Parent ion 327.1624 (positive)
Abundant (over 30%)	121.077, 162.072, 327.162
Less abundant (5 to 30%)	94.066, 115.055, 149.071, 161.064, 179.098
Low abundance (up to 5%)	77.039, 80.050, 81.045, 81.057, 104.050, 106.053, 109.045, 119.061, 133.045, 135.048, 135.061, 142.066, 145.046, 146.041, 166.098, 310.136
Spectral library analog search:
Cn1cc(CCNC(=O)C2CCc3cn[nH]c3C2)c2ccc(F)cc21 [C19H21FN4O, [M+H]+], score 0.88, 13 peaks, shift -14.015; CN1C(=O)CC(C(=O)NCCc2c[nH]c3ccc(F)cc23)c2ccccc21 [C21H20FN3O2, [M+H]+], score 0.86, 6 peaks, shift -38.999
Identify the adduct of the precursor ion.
[M+H]+
Which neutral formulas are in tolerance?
C10H26N6O2S2 (-2.3 ppm), C16H24FN2O2P (-2.5 ppm), C18H19FN4O (+2.6 ppm), C9H23ClN8O3 (-9.3 ppm), C17H27ClN2S (-9.9 ppm); 40 CHNOPSFCl formulas within 10 ppm
Best-fit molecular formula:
C18H19FN4O
Which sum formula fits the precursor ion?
C18H20FN4O+
Predicted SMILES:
c12ccc(F)cc1c(CCNC(=O)C1CCc3cn[nH]c3C1)c[nH]2
Chemical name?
N-[2-(5-fluoro-1H-indol-3-yl)ethyl]-4,5,6,7-tetrahydro-1H-indazole-6-carboxamide
MS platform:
Bruker timsTOF Pro 2
Which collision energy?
stepped 20/40/60 eV
Collision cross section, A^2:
171.7
